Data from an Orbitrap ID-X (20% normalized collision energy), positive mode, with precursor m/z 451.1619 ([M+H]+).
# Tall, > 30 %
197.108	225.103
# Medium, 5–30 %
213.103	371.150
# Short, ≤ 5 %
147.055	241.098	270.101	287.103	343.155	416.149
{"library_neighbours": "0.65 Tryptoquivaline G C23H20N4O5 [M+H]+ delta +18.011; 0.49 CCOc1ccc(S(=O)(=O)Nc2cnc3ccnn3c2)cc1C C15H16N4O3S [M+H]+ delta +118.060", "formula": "C23H22N4O6", "fragments": "371.150 C22H19N4O2+, 287.103 C15H15N2O4+, 225.103 C14H13N2O+, 213.103 C13H13N2O+, 197.108 C13H13N2+", "rdbe": "15", "class": "Diazanaphthalenes / Benzodiazines", "smiles": "CC1(C)C(=O)N2c3ccccc3C(O)(CC(C(=O)O)n3cnc4ccccc4c3=O)C2N1O"}
